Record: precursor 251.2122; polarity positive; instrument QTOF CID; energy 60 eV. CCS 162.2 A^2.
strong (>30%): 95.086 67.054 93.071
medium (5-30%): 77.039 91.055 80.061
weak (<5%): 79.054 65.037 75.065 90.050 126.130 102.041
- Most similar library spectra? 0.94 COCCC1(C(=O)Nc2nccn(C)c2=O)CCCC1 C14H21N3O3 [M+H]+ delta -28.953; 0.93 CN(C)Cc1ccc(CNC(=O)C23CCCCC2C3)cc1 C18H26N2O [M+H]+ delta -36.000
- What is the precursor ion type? [M+H-H2O]+
- Monoisotopic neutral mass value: 268.2151
- From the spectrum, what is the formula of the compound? C15H28N2O2
- What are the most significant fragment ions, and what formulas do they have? 95.086 C7H11+; 93.071 C7H9+; 67.054 C5H7+
- What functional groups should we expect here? alcohol; urea
- Enter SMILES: N(C(=O)N(C)CC1CCCCC1O)C(C)C1CCC1
